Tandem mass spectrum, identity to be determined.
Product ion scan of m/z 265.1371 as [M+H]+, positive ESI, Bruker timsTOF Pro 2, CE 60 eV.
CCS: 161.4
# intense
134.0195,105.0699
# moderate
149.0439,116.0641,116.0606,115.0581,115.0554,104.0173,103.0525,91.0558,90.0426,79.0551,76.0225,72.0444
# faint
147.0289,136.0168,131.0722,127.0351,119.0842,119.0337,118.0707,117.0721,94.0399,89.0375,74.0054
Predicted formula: C14H20N2OS
Any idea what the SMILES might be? CC(N)C(=O)N1CCSC(C)C1c1ccccc1
